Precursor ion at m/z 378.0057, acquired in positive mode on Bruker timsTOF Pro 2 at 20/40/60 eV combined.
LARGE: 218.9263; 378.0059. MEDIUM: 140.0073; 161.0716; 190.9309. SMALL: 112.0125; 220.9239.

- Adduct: [M+H]+
- Chemical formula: C16H10BrF2N3O
- 2D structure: O=C(Nc1ccnn1-c1ccccc1)c1c(F)cc(Br)cc1F
